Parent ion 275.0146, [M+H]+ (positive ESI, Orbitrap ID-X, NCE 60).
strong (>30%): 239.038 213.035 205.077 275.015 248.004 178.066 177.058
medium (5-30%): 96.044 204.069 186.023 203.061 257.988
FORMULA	C14H8Cl2N2
SMILES	Clc1cc(Cl)cc(C=C(C#N)c2cccnc2)c1
